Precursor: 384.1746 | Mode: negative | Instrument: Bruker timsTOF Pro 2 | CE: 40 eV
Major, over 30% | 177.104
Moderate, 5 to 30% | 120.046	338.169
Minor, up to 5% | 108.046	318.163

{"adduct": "[M+HCOO]-", "formula": "C17H23F2N3O2", "fragments": "338.169 C17H22F2N3O2-; 177.104 C10H13N2O-; 120.046 C7H6NO-", "groups": "phenol, aniline nitrogen, urea, benzene ring, piperazine", "smiles": "O=C(NC1CCCC(F)(F)C1)N1CCN(c2cccc(O)c2)CC1"}
